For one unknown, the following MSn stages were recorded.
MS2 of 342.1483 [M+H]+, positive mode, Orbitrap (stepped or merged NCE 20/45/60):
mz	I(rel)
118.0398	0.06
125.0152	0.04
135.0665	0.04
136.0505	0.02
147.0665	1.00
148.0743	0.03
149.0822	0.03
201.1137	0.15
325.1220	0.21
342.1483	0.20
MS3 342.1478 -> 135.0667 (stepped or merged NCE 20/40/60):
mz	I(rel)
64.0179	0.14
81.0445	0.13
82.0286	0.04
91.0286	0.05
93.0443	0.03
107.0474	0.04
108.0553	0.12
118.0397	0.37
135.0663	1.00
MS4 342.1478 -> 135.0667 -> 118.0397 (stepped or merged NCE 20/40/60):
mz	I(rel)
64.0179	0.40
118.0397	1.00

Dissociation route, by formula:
C18H21ClN5+ -(C12H14ClN)-> C6H7N4+ -(H3N)-> C6H4N3+
Question: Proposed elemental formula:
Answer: C18H20ClN5
Question: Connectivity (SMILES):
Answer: NC1(Cc2ccc(Cl)cc2)CCN(c2ncnc3[nH]ccc23)CC1
